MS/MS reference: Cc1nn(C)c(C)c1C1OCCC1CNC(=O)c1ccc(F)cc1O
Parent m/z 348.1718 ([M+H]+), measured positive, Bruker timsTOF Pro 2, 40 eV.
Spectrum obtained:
above 30% of base peak: [181.134 [C10H17N2O+] 139.019 [C7H4FO2+] 111.092 [C6H11N2+] 83.050 [C5H7O+]]
5-30%: [193.134 [C11H17N2O+] 165.139 [C10H17N2+] 163.123 [C10H15N2+] 151.123 [C9H15N2+] 150.115 [C9H14N2+] 123.092 [C7H11N2+] 109.076 [C6H9N2+] 100.076 [C5H10NO+] 82.066 [C5H8N+]]
below 5%: [210.161 149.108 [C9H13N2+] 135.093]
